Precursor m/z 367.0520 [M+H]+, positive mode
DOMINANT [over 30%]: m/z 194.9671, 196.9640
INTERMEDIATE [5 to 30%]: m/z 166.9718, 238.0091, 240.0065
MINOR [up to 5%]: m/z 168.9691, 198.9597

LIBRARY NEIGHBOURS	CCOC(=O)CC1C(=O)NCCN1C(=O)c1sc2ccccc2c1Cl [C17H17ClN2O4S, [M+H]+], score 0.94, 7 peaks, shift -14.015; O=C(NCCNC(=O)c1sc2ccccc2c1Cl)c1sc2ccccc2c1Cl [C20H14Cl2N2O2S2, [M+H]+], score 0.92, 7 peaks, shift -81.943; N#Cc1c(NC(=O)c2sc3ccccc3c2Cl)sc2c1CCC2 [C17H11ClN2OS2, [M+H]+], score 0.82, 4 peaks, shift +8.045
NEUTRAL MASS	366.0441
CANDIDATE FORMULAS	C16H15ClN2O4S (+1.7 ppm), C17H13F2O5P (-5.9 ppm), C12H17Cl2N4O3P (+8.7 ppm); 171 CHNOPSFCl formulas within 10 ppm
FORMULA	C16H15ClN2O4S
FRAGMENTS	238.0091 C11H9ClNOS+; 194.9671 C9H4ClOS+; 166.9718 C8H4ClS+
RDBE	10
SMILES	COC(=O)CC1C(=O)NCCN1C(=O)c1sc2ccccc2c1Cl
INSTRUMENT	Bruker timsTOF Pro 2
COLLISION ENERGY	40 eV
CCS	181.1
